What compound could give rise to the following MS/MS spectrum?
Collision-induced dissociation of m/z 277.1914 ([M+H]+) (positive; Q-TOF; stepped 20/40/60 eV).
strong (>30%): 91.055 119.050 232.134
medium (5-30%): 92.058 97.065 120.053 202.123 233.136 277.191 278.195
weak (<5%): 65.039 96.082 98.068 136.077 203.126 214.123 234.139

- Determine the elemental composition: C16H24N2O2
- Give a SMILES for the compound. C1CC(CNC(=O)c2ccccc2C)(N(C)C)CCO1
- Name: N-{[4-(dimethylamino)oxan-4-yl]methyl}-2-methylbenzamide
